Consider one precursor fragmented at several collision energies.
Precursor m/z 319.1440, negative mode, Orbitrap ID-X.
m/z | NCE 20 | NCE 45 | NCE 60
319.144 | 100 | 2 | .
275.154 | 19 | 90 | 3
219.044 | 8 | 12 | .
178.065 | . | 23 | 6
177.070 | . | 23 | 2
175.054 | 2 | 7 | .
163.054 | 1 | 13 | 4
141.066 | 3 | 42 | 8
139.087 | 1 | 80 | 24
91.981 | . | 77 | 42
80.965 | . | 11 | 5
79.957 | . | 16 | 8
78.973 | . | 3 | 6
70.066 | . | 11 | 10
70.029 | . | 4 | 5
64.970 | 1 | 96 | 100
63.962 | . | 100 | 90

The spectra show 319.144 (C12H23N4O4S-) as the strongest signal at low energy, with 64.970 (HO2S-) taking its place at high energy.
1. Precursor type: [M-H]-
2. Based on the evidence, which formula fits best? C12H24N4O4S
3. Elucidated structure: CC(C(=O)O)N1CCN(S(=O)(=O)N2CCN(C)CC2)CC1
